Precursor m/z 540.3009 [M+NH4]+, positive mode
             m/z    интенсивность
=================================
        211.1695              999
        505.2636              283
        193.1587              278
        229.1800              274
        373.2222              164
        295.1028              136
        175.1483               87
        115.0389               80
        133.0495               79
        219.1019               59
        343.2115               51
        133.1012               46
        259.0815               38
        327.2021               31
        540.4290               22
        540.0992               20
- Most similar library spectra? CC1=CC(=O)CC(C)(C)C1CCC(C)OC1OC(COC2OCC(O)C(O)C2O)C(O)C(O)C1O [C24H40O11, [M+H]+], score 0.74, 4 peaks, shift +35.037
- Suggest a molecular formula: C24H42O12
- Equivalents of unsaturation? 4
- What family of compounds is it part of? Organic oxygen compounds > Organooxygen compounds > Carbohydrates and carbohydrate conjugates
- Connectivity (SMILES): CC1CCC2(O1)C(C)(C)CC(OC1OC(COC3OCC(O)(CO)C3O)C(O)C(O)C1O)CC2(C)O
- MS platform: Orbitrap ID-X
- CE: NCE 15%
